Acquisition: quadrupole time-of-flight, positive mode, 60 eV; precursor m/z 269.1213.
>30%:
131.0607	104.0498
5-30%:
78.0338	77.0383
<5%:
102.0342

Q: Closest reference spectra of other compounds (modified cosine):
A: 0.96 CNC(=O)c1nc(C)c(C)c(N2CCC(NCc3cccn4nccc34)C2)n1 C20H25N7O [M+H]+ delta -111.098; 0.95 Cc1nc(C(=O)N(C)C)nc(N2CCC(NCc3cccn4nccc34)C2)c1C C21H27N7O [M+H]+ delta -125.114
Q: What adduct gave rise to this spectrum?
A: [M+H]+
Q: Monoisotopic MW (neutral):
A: 268.1136
Q: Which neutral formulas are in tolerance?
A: C12H14F2N4O (+1.7 ppm), C9H21ClN4OS (+5.8 ppm), C8H21N4O2PS (+6.5 ppm); 18 CHNOPSFCl formulas within 10 ppm
Q: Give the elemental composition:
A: C12H14F2N4O
Q: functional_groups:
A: amide; primary amine; pyridine
Q: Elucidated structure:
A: NCC(F)(F)CNC(=O)Cc1c[nH]c2ncccc12
Q: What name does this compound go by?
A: N-(3-amino-2,2-difluoropropyl)-2-{1H-pyrrolo[2,3-b]pyridin-3-yl}acetamide
